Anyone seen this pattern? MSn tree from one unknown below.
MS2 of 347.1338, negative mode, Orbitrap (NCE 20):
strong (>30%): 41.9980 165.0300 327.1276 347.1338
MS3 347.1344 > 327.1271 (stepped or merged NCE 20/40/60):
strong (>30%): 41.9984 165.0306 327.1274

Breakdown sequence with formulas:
C14H18F3N4O3- -(FH)-> C14H17F2N4O3-
1. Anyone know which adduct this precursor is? [M-H]-
2. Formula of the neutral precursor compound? C14H19F3N4O3
3. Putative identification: N-[(5-carbamoylfuran-2-yl)methyl]-3-methyl-4-(2,2,2-trifluoroethyl)piperazine-1-carboxamide
4. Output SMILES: CC1CN(C(=O)NCc2ccc(C(N)=O)o2)CCN1CC(F)(F)F
